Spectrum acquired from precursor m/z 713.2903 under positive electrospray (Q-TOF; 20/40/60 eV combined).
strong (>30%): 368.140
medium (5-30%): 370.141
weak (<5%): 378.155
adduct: [2M+Na]+
neutral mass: 345.1511
formula: C18H23N3O2S
